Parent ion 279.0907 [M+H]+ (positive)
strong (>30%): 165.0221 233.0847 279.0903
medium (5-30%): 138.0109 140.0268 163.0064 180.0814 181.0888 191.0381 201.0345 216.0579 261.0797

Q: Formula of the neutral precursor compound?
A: C14H15ClN2O2
Q: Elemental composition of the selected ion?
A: C14H16ClN2O2+
Q: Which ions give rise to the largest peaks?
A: 261.0797 C14H14ClN2O+, 233.0847 C13H14ClN2+, 216.0579 C13H11ClN+, 181.0888 C13H11N+, 165.0221 C8H6ClN2+
Q: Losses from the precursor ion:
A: H2O (water) to 261.0797, CH2O2 (formic acid (or H2O + CO)) to 233.0847
Q: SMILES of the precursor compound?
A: CC1(C(=O)O)CCN(c2c(Cl)cccc2C#N)CC1
Q: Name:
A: 1-(2-chloro-6-cyanophenyl)-4-methylpiperidine-4-carboxylic acid
Q: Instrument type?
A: Bruker timsTOF Pro 2
Q: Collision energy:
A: 20/40/60 eV combined
